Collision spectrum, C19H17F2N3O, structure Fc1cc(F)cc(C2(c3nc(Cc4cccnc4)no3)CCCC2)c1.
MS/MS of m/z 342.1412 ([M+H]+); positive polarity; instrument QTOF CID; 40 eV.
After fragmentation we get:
Tall [> 30 %] | 93.058 119.061 342.141
Medium [5–30 %] | 92.050 127.036 135.056
Short [≤ 5 %] | 134.072 181.083
Collision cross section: 182.2
